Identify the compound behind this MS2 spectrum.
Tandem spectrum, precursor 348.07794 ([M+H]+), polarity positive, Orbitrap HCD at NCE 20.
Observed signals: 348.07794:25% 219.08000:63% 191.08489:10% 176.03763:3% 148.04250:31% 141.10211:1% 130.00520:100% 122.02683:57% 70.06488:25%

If [M+H]+ is correct, the neutral compound is 348.07794 - 1.0073 = 347.0707 Da.
formula_candidates=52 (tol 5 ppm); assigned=C13H18ClN3O4S; error=0.0 ppm; rdbe=6
Product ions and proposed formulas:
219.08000 C8H15N2O3S+, loss of C5H4ClNO
191.08489 C7H15N2O2S+, loss of C6H4ClNO2
130.00520 C5H5ClNO+, loss of C8H14N2O3S
122.02683 C3H8NO2S+, loss of C10H11ClN2O2
70.06488 C4H8N+, loss of C9H11ClN2O4S; pyrrolinium (proline/pyrrolidine immonium)
Q: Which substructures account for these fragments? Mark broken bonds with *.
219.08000 *C1CCN(C(=O)CN(C)S(C)(=O)=O)C1
130.00520 *Oc1ccncc1Cl
122.02683 *CN(C)S(C)(=O)=O
70.06488 *C1CCN(*)C1
Answer: C13H18ClN3O4S, CN(CC(=O)N1CCC(Oc2ccncc2Cl)C1)S(C)(=O)=O
